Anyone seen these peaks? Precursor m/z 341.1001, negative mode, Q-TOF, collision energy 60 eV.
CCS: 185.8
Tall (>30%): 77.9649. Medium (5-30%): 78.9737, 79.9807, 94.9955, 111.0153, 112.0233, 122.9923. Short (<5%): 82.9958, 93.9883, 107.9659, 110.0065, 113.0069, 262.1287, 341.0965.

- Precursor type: [M-H]-
- Monoisotopic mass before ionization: 342.1072
- What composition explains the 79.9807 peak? H2NO2S-
- What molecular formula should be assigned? C15H22N2O3S2
- double_bond_equivalents: 6
- Groups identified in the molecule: amide; sulfonamide; piperidine; thiophene
- Deduced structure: Cc1cc(S(N)(=O)=O)sc1C(=O)N1CCCC2CCCCC21
